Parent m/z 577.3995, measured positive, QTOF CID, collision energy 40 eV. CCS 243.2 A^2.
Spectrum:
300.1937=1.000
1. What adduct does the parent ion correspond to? [2M+Na]+
2. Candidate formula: C17H27NO2
